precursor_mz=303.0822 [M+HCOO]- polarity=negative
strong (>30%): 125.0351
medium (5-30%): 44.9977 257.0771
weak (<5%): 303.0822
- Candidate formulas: C13H19ClOS (-2.0 ppm), C9H17F2O4P (+2.9 ppm), C8H16F2N2O3S (-3.8 ppm), C10H14N2O6 (-4.6 ppm), C6H10F4N6O (-4.7 ppm); 13 CHNOPSFCl formulas within 5 ppm
- Empirical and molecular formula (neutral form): C10H14N2O6
- Can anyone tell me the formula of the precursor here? C11H15N2O8-
- Characteristic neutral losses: CH2O2 (formic acid from the adduct) to 257.0771
- Structure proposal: Cn1c(=O)ccn(C2OC(CO)C(O)C2O)c1=O
- Which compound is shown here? 3-Methyluridine
- Instrument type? Orbitrap ID-X
- Collision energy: NCE 15/20/60 merged
